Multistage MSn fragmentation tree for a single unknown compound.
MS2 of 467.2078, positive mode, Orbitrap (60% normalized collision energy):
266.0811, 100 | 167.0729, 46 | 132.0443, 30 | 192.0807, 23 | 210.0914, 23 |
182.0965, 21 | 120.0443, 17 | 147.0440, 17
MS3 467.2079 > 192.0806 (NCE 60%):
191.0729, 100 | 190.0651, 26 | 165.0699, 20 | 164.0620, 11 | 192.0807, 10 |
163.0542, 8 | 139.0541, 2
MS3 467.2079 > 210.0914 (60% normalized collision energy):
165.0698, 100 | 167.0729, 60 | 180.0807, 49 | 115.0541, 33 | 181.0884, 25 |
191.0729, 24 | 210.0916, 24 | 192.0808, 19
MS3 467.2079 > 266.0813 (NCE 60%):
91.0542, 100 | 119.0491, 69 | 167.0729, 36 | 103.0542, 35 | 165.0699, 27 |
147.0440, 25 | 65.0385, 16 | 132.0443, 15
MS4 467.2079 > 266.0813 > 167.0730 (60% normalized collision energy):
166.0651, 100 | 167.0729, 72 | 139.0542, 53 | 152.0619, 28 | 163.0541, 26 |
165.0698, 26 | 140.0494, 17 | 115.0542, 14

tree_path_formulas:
C28H27N4O3+ -(C14H17N3O3)-> C14H10N+
C28H27N4O3+ -(C14H15N3O2)-> C14H12NO+
C28H27N4O3+ -(C12H15N3)-> C16H12NO3+ -(C4H3O3)-> C12H9N+
adduct: [M+H]+
formula: C28H26N4O3
smiles: O=C(Nc1cccc(C(=O)N2CCC(c3c[nH]c4ncccc34)CC2)c1)C1Cc2ccccc2O1
